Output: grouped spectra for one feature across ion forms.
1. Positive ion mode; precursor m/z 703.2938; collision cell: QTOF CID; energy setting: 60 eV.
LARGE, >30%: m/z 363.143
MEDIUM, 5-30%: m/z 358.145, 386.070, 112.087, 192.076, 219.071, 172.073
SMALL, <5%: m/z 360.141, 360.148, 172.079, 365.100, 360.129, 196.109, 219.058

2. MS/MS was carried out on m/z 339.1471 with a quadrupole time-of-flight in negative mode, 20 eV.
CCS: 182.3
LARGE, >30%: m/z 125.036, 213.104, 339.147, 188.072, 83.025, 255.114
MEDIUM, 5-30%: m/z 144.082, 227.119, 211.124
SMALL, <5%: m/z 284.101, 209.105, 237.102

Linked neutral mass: 340.1523 from 703.2938 as [2M+Na]+, 340.1544 from 339.1471 as [M-H]-
1. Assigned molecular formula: C18H20N4O3
2. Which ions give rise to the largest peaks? from the [M-H]- precursor, 255.114 C15H15N2O2-, 213.104 C13H13N2O-, 144.082 C10H10N-, 125.036 C5H5N2O2-, 83.025 C3H3N2O-
3. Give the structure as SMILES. Cc1nnc(C2CN(C(=O)c3cc4c(C)c(C)ccc4[nH]3)CCO2)o1
